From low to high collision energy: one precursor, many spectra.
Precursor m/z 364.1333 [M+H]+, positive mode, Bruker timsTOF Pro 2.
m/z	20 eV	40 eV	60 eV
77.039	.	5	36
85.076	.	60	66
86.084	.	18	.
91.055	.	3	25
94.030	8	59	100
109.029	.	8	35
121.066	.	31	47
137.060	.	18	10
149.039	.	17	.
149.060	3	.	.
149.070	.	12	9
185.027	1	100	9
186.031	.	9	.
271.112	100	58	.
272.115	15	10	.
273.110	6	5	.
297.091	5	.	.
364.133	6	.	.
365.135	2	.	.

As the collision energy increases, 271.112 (C12H19N2O3S+) gives way to 94.030 (C5H4NO+) as the dominant ion.
1. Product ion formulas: 271.112 C12H19N2O3S+, 185.027 C8H9O3S+, 149.070 C8H9N2O+, 121.066 C8H9O+, 94.030 C5H4NO+, 91.055 C7H7+, 86.084 C4H10N2+, 85.076 C4H9N2+
2. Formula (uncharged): C17H21N3O4S
3. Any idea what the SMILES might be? C1CN(C(=O)c2ccc[nH]2)CCN1S(=O)(=O)c1ccc(OCC)cc1
4. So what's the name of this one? 1-(4-ethoxybenzenesulfonyl)-4-(1H-pyrrole-2-carbonyl)piperazine
